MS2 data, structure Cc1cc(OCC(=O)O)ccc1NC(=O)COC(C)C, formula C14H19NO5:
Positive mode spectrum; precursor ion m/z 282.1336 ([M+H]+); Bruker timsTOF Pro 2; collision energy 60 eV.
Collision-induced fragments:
77.0393 (73) C6H5+;
79.0551 (40) C6H7+;
91.0549 (100) C7H7+;
93.0580 (66) C6H7N+;
94.0655 (27) C6H8N+;
106.0657 (60) C7H8N+;
107.0497 (25) C7H7O+;
107.0732 (24) C7H9N+;
116.0500 (23) C8H6N+;
117.0576 (43) C8H7N+;
118.0657 (60) C8H8N+;
122.0608 (61) C7H8NO+;
123.0684 (38) C7H9NO+;
134.0603 (47) C8H8NO+;
135.0679 (29) C8H9NO+
Collision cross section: 171.2
